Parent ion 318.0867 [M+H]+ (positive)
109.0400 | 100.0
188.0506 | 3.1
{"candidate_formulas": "C18H11N3O3 (-1.9 ppm), C13H11F4N3O2 (+2.2 ppm), C9H13FN7O3P (-2.3 ppm), C15H12FN3O4 (-5.6 ppm), C9H20ClN3O5S (-5.7 ppm); 62 CHNOPSFCl formulas within 10 ppm", "formula": "C13H11F4N3O2", "smiles": "Cc1cc(C(=O)Nc2ccc(F)cc2OCC(F)(F)F)[nH]n1", "instrument": "Bruker timsTOF Pro 2", "collision_energy": "60 eV", "ccs": "162.8"}
